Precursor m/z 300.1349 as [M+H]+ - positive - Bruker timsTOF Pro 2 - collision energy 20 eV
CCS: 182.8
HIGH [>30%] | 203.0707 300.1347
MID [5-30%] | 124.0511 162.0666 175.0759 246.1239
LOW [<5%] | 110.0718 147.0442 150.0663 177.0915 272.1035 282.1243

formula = C16H17N3O3
smiles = CCOc1ccc2c(c1)C=C(C(=O)Nc1cnn(C)c1)CO2
